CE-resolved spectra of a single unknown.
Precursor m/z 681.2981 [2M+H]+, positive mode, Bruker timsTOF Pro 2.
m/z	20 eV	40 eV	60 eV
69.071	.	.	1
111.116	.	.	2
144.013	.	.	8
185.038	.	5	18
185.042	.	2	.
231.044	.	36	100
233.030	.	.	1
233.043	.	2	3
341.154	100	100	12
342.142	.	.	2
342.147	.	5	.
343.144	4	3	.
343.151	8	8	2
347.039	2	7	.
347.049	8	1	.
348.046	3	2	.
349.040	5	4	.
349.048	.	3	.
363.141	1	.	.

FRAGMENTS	231.044 C8H11N2O4S+; 185.038 C7H9N2O2S+
FORMULA	C16H24N2O4S
SMILES	c1ccncc1S(=O)(=O)N(C)CC(=O)OC1CCCCCCC1
NAME	cyclooctyl 2-(N-methylpyridine-3-sulfonamido)acetate
